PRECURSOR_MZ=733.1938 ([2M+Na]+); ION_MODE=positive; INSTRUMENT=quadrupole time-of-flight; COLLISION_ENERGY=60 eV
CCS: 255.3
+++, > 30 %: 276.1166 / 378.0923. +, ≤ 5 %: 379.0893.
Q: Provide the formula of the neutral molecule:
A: C15H21N3O3S2
Q: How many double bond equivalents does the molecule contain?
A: 7
